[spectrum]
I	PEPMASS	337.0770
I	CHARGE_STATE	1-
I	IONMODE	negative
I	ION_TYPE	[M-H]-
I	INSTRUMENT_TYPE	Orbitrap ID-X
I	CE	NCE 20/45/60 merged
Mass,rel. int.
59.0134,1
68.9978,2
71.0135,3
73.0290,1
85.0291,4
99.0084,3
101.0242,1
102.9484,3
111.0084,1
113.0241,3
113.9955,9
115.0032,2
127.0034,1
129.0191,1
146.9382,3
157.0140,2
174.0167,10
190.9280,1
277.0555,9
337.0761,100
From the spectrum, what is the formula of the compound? C12H18O11. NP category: Carbohydrates / Saccharides. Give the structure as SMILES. O=C1OC(C(O)CO)C(O)=C1OC1OC(CO)C(O)C(O)C1O. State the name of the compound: ascorbyl glucoside. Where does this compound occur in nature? Lycium barbarum.
